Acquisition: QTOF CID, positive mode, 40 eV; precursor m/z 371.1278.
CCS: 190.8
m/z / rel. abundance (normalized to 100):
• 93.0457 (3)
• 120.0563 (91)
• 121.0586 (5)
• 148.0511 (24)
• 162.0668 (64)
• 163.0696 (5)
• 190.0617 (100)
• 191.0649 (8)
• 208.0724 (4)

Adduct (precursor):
[M+H]+
Top-ranked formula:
C19H19ClN4O2
Q: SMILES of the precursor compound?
Cc1oc(-c2cnn(C)c2)nc1C(=O)N1CC(C)(C)c2c(Cl)cccc21
Compound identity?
4-chloro-3,3-dimethyl-1-[5-methyl-2-(1-methyl-1H-pyrazol-4-yl)-1,3-oxazole-4-carbonyl]-2,3-dihydro-1H-indole
